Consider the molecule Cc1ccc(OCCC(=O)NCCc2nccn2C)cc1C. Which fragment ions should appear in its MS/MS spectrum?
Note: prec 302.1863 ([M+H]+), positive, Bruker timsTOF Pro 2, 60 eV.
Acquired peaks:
ms2 = [(109.0765,100,"C6H9N2+"),(97.0763,37,"C5H9N2+"),(105.0703,29,"C8H9+"),(96.0686,14,"C5H8N2+"),(79.0545,12,"C6H7+"),(77.0390,11,"C6H5+"),(81.0450,10,"C4H5N2+"),(103.0546,7,"C8H7+")]
CCS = 172.7
